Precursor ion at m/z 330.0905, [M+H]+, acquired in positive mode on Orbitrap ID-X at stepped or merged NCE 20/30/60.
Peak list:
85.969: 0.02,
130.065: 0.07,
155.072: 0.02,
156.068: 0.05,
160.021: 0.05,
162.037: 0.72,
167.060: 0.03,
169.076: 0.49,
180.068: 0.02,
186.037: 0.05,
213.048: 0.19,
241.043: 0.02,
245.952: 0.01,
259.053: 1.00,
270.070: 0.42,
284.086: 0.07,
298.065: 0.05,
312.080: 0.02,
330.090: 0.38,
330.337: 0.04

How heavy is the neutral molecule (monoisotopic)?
329.0834
Formula, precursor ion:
C16H16N3O3S+
Can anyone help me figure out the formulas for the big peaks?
298.065 C15H12N3O2S+; 284.086 C15H14N3OS+; 270.070 C14H12N3OS+; 213.048 C12H9N2S+; 130.065 C9H8N+
Neutral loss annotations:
CH4O (methanol) to 298.065, CH2O2 (formic acid (or H2O + CO)) to 284.086
What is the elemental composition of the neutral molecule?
C16H15N3O3S
Which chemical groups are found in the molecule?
ester, amide, methoxy, benzene ring, indole, thiazole
Canonical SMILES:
COC(=O)CNC(=O)c1csc(-c2cc3ccccc3n2C)n1
